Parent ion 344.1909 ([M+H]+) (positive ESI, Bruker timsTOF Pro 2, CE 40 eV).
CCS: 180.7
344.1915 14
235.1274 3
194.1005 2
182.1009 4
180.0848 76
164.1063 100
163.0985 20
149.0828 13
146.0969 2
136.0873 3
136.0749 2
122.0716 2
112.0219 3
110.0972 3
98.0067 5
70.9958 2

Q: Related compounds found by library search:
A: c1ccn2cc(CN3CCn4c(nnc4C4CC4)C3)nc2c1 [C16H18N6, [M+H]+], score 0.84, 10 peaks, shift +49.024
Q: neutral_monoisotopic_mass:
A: 343.1831
Q: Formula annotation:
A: C18H25N5S
Q: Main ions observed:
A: 180.0848 C10H14NS+; 164.1063 C8H12N4+; 163.0985 C8H11N4+; 149.0828 C7H9N4+; 98.0067 C4H4NS+
Q: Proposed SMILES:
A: c1sc(C2CCCCC2)nc1CN1CCn2c(nnc2C2CC2)C1
